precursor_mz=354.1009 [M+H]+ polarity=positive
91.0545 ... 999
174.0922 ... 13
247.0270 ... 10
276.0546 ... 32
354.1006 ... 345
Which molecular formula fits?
C19H16ClN3O2
Key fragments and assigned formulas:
91.0545 C7H7+
Substructure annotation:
lactam, benzene ring, aryl chloride
Proposed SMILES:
C1(c2nc(-c3cccc(Cl)c3)no2)CC(=O)N(Cc2ccccc2)C1
Instrument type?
Bruker timsTOF Pro 2
Energy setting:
20 eV
Collision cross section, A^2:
184.3
